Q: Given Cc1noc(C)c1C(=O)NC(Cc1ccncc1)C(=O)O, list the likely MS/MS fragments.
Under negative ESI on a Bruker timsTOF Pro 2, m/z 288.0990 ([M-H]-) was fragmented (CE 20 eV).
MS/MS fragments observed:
92.0503(20) | 96.0451(5) | 104.0501(20) | 119.0614(6) | 139.0511(36) | 148.0405(94) | 244.1090(16) | 288.0987(100)
